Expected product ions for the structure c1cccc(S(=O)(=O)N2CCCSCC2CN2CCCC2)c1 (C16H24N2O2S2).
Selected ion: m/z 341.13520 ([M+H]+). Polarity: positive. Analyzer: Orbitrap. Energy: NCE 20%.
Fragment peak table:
dominant (30-100%):
341.13531
intermediate (5-30%):
110.09631, 214.04433
minor (0-5%):
270.06149
